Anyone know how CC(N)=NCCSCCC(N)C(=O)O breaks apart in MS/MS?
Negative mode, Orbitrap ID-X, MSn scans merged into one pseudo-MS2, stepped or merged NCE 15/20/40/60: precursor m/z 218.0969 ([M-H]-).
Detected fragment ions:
>30%	117.0489 [C4H9N2S-]	57.0455 [C2H5N2-]
5-30%	218.0963 [C8H16N3O2S-]	41.0143 [CHN2-]
